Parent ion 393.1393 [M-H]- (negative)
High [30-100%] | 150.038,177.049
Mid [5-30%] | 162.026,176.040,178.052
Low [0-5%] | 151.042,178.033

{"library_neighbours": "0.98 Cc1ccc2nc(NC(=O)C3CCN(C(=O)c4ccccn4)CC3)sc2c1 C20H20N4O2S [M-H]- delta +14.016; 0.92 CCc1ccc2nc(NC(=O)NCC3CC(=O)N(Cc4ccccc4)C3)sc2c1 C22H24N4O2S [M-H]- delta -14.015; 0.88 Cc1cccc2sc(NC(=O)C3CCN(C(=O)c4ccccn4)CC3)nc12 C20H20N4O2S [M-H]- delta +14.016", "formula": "C21H22N4O2S", "fragments": "177.049 C9H9N2S-; 176.040 C9H8N2S-; 150.038 C8H8NS-", "name": "N-(4,6-dimethyl-1,3-benzothiazol-2-yl)-1-(pyridine-2-carbonyl)piperidine-4-carboxamide", "smiles": "N1(C(=O)c2ccccn2)CCC(C(=O)Nc2nc3c(C)cc(C)cc3s2)CC1", "instrument": "Bruker timsTOF Pro 2", "collision_energy": "60 eV", "ccs": "207.0"}
